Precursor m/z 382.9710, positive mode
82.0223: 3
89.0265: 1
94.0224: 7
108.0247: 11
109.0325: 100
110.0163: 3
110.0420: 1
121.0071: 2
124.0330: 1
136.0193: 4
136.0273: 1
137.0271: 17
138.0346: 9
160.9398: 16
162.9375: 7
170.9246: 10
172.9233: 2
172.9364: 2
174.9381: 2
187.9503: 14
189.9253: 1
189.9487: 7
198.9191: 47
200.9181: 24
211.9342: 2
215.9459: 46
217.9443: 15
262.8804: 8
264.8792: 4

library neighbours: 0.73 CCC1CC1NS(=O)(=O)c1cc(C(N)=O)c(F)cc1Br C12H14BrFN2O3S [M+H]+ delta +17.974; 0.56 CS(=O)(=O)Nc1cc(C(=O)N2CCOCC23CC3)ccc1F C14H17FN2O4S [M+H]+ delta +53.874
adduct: [M+H]+
formula: C11H12BrFN2O5S
fragments: 215.9459 C7H4BrFNO+; 198.9191 C7HBrFO+; 187.9503 C6H4BrFN+; 170.9246 C6HBrF+; 108.0247 C6H3FN+
rdbe: 6
smiles: COC(=O)CCNS(=O)(=O)c1cc(C(N)=O)c(F)cc1Br
instrument: Bruker timsTOF Pro 2
collision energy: 60 eV
ccs: 165.2
